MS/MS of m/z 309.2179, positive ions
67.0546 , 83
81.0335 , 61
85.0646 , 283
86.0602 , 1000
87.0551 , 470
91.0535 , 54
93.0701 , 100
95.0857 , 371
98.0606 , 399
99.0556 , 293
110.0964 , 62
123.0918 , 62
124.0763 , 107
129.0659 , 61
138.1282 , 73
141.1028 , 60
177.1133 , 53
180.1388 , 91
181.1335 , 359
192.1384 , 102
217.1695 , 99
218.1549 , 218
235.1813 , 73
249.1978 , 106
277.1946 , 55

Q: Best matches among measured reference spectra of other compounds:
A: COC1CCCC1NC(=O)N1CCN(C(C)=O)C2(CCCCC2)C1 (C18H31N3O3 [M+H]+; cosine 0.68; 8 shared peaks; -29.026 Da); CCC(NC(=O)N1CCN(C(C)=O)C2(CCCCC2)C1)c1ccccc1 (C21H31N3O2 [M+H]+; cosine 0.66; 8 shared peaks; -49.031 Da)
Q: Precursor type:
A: [M+H]+
Q: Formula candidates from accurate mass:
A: C17H28N2O3 (+2.0 ppm), C15H30F2N2S (+2.7 ppm), C16H33ClO3 (-3.9 ppm); 15 CHNOPSFCl formulas within 10 ppm
Q: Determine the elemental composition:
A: C17H28N2O3
Q: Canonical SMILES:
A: COC(C(=O)N1CCN(C(C)=O)C2(CCCCC2)C1)C1CC1
Q: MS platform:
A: Bruker timsTOF Pro 2
Q: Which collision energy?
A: 40 eV
Q: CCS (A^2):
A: 171.8
